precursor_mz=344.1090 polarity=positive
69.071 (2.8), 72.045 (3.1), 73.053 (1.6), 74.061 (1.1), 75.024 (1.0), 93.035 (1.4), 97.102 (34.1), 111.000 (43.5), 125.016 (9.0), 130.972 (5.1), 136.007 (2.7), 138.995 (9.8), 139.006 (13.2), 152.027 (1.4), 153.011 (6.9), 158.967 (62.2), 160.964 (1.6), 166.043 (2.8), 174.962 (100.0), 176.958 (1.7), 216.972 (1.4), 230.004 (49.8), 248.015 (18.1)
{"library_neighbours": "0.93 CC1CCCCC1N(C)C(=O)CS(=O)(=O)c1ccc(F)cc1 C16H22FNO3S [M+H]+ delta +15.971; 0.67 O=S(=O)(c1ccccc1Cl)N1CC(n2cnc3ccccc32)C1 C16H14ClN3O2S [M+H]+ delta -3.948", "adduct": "[M+H]+", "formula": "C16H22ClNO3S", "diagnostic_ions": "125.016 = chlorobenzyl", "smiles": "CC1CCCCC1N(C)C(=O)CS(=O)(=O)c1ccccc1Cl", "instrument": "Bruker timsTOF Pro 2", "collision_energy": "40 eV", "ccs": "175.7"}
